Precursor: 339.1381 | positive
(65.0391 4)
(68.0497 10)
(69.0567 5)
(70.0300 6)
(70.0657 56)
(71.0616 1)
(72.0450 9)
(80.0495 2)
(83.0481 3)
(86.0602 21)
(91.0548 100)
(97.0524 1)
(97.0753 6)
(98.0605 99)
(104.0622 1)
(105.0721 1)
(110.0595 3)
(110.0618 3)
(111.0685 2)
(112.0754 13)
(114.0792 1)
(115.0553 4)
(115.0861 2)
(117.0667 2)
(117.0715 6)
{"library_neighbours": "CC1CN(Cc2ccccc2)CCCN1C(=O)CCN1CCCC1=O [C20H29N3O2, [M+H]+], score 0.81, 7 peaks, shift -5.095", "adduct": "[M+H]+", "neutral_mass": "338.1300", "formula": "C16H22N2O4S", "groups": "amide, sulfone, benzene ring, pyrrolidine", "smiles": "NC(=O)C1CCN(C(=O)CS(=O)(=O)CCCc2ccccc2)C1", "instrument": "Bruker timsTOF Pro 2", "collision_energy": "60 eV", "ccs": "174.1"}
